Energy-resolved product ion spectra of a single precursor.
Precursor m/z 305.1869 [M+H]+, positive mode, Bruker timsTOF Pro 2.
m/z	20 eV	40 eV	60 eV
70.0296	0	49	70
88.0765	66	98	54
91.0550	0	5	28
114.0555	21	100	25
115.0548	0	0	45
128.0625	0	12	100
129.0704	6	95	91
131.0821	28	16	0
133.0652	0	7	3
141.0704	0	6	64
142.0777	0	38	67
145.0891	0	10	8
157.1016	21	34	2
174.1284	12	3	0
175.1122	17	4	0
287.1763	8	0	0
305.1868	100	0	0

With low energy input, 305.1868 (C17H25N2O3+) is the prominent product ion; with high energy input, 128.0625 (C10H8+) is.
{"fragments": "175.1122 C12H15O+; 174.1284 C12H16N+; 157.1016 C12H13+; 145.0891 C10H11N+; 142.0777 C11H10+; 141.0704 C11H9+; 131.0821 C5H11N2O2+; 129.0704 C10H9+", "formula": "C17H24N2O3", "smiles": "CCC1(CNC(=O)N2CCOCC2)OCCc2ccccc21"}
